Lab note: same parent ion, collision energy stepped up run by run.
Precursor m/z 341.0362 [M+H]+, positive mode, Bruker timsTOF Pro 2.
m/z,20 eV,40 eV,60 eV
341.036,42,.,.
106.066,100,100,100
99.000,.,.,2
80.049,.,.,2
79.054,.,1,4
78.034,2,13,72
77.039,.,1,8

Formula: C14H13ClN2O4S
Canonical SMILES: CC(NS(=O)(=O)c1cc(C(=O)O)ccc1Cl)c1ccccn1
